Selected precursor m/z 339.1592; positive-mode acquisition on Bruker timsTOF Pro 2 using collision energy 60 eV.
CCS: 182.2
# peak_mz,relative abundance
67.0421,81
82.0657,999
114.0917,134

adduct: [M+H]+
candidate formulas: C13H26N2O6S (+2.3 ppm), C16H23ClN4O2 (+2.9 ppm), C14H19F5N4 (-3.1 ppm), C10H22N6O7 (-9.1 ppm); 53 CHNOPSFCl formulas within 10 ppm
formula: C16H23ClN4O2
fragments: 114.0917 C6H12NO+; 82.0657 C5H8N+; 67.0421 C4H5N+
smiles: C1CN(C(=O)C2CC(OC)CN2C)CCN1c1ncccc1Cl
name: 1-(3-chloropyridin-2-yl)-4-[(2S,4S)-4-methoxy-1-methylpyrrolidine-2-carbonyl]piperazine
